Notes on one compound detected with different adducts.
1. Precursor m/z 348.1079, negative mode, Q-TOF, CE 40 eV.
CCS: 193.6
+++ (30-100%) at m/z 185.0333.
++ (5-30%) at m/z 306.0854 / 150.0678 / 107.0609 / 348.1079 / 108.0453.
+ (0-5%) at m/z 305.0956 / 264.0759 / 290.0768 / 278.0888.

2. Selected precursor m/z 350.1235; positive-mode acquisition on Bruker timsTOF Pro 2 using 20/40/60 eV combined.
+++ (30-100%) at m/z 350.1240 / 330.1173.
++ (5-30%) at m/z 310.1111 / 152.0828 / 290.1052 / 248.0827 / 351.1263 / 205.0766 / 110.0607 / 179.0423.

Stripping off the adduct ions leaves 349.1152 from 348.1079 as [M-H]-; 349.1162 from 350.1235 as [M+H]+.
{"formula": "C16H14F3N5O", "fragments": "from the [M+H]+ precursor, 330.1173 C16H14F2N5O+, 310.1111 C16H13FN5O+, 290.1052 C16H12N5O+, 248.0827 C15H10N3O+, 152.0828 C7H10N3O+", "smiles": "FC(F)(F)c1ccc(C#N)cc1N1CCC(c2cc(O)nc(N)n2)C1"}
